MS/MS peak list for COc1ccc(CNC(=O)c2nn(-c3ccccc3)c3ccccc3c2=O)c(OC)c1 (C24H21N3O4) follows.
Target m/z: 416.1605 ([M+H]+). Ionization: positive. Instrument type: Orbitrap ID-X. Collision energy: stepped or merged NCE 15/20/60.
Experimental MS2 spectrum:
[416.1623,3%] [278.0929,4%] [151.0752,100%] [149.0708,2%] [139.0752,10%] [121.0646,34%] [91.0539,7%]
